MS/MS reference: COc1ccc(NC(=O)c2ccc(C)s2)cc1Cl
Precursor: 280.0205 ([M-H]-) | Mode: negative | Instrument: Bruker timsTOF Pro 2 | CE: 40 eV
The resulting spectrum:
97.012 12
132.010 5
167.986 100
264.997 9
Collision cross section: 165.1
